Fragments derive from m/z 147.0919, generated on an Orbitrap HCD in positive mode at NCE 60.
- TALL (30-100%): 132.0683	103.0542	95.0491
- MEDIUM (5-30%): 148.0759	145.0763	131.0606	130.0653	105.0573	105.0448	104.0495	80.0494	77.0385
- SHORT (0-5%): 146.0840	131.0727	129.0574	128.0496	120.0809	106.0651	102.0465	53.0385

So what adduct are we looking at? [M+H]+. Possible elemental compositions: C9H10N2 (+1.5 ppm). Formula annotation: C9H10N2. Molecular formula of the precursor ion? C9H11N2+. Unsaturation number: 6. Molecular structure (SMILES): Cc1cc2cc(N)ccc2[nH]1. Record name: 5-Amino-2-methylindole.
